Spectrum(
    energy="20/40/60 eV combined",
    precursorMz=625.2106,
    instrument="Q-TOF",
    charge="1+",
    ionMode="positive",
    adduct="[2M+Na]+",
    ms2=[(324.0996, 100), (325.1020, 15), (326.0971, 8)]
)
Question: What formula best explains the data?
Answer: C12H19N3O4S
